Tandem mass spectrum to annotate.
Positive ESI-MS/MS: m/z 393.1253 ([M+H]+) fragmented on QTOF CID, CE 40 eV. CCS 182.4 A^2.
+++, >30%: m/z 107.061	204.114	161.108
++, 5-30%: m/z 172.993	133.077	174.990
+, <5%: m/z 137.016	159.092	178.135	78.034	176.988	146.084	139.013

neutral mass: 392.1171
precursor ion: C19H23Cl2N4O+
fragments: 204.114 C11H14N3O+, 172.993 C8H7Cl2+, 161.108 C10H13N2+, 159.092 C10H11N2+, 137.016 C8H6Cl+, 133.077 C8H9N2+, 107.061 C6H7N2+
formula: C19H22Cl2N4O
rdbe: 10
groups: urea; benzene ring; pyridine; piperidine; aryl chloride
smiles: c1cccnc1N1CCC(NC(=O)NC(C)c2ccc(Cl)c(Cl)c2)CC1
name: 1-[1-(3,4-dichlorophenyl)ethyl]-3-[1-(pyridin-2-yl)piperidin-4-yl]urea
